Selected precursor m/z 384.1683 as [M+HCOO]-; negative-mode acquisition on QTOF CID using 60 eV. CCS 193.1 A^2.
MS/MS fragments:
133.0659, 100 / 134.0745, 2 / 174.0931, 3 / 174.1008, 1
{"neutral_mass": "339.1695", "formula": "C18H21N5O2", "groups": "urea; benzene ring; furan", "smiles": "Cc1c(C(C)NC(=O)NCc2nnc3n2CCC3)oc2ccccc12"}
